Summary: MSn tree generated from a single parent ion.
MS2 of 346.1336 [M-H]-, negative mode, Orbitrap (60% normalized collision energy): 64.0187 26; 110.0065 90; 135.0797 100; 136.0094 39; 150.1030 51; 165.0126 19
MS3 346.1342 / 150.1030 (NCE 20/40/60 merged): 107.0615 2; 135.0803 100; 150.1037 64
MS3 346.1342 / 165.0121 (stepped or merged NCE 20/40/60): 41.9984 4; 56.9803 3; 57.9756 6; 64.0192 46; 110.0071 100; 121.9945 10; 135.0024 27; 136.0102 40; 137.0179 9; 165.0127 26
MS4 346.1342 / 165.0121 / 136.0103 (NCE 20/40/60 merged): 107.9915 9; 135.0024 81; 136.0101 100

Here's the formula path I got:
C16H20N5O2S-, minus C8H8N2O2S gives C8H12N3-
C16H20N5O2S-, minus C9H15N3O gives C7H5N2OS-, minus CHO gives C6H4N2S-
{"formula": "C16H21N5O2S", "smiles": "Cc1ccc(NC(=O)NCc2nc3c(s2)COCC3)c(N(C)C)n1"}
